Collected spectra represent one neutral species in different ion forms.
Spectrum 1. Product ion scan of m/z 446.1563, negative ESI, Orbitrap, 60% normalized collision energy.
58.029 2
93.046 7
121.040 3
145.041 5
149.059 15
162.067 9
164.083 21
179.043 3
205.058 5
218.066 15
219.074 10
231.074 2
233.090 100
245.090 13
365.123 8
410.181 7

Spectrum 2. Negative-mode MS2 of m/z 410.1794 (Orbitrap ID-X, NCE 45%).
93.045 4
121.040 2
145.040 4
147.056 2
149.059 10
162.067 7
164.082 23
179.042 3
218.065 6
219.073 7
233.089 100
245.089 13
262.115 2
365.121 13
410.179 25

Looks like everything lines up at 411.1869 from 446.1563 as [M+Cl]-, 411.1867 from 410.1794 as [M-H]- neutral.
formula: C22H23F2N5O
fragments: from the [M-H]- precursor, 365.121 C20H15F2N4O-, 245.089 C14H11F2N2-, 233.089 C13H11F2N2-, 164.082 C8H10N3O-, 149.059 C7H7N3O-
smiles: CN(C)C(=O)c1cccnc1N1CCC(c2ncc(-c3ccc(F)c(F)c3)[nH]2)CC1
